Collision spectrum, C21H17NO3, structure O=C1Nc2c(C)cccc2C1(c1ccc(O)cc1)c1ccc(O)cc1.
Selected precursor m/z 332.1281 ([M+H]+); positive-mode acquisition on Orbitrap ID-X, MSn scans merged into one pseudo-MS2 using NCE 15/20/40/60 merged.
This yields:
High, above 30% of base peak: 223.0630 238.0865 | Mid, 5-30%: 139.0542 163.0543 165.0700 167.0731 168.0570 196.0519 210.0916 | Low, below 5%: 89.0385 113.0385 152.0621 153.0699 155.0856 166.0652 181.0888 182.0966 195.0680 209.0838 211.0756
